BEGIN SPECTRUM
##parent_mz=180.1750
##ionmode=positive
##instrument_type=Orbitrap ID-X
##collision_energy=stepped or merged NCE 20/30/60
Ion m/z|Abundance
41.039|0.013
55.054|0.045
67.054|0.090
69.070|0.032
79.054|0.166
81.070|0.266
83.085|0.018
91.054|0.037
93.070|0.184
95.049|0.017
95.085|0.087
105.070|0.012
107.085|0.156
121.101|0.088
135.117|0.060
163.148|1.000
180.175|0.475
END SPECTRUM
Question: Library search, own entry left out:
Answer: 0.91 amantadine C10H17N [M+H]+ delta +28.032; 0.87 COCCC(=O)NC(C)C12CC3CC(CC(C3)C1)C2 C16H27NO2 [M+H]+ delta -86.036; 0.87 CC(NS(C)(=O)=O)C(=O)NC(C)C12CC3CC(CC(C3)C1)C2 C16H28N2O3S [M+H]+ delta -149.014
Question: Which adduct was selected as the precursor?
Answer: [M+H]+
Question: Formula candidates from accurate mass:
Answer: C12H21N (+1.8 ppm)
Question: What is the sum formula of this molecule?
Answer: C12H21N
Question: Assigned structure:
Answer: CC(N)C12CC3CC(CC(C3)C1)C2
Question: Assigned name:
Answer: rimantadine
